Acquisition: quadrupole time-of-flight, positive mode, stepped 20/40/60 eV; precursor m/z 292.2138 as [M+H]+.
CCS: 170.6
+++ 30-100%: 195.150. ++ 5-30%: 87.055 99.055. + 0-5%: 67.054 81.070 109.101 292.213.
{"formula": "C15H25N5O", "fragments": "195.150 C11H19N2O+; 109.101 C8H13+; 99.055 C4H7N2O+; 87.055 C3H7N2O+", "smiles": "CCc1nncn1CCNC(=O)N1CCC2CCCCC21", "name": "N-[2-(3-ethyl-4H-1,2,4-triazol-4-yl)ethyl]-octahydro-1H-indole-1-carboxamide"}
